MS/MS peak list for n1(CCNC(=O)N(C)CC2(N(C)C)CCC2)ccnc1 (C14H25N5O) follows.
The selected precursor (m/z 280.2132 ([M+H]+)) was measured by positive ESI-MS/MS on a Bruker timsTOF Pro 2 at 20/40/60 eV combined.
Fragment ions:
**s, over 30%** 138.067, 112.113, 143.155, 84.082
**m, 5 to 30%** 280.214, 212.176, 167.119, 98.097
**w, up to 5%** 235.156, 96.082, 101.072, 82.066, 69.046
CCS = 158.3
